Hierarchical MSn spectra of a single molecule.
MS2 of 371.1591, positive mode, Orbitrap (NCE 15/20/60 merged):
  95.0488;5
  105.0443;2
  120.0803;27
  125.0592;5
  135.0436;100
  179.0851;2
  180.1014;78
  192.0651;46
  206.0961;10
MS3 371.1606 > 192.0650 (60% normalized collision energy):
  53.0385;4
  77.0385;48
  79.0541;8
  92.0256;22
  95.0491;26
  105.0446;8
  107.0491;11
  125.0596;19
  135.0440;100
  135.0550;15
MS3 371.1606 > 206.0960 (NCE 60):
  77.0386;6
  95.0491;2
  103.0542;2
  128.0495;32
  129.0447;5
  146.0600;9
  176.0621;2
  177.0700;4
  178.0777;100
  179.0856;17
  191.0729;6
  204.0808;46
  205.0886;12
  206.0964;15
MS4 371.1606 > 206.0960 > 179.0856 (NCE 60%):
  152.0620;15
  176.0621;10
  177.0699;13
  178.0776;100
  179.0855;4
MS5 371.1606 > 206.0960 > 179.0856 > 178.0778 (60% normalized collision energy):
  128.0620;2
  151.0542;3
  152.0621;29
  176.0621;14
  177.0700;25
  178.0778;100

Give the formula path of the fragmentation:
C20H23N2O5+ -(C10H13NO2)-> C10H10NO3+
ADDUCT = [M+H]+
FORMULA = C20H22N2O5
SMILES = C(c1ccccc1)C(NC(=O)CNC(=O)c1ccc(OC)cc1)C(=O)OC
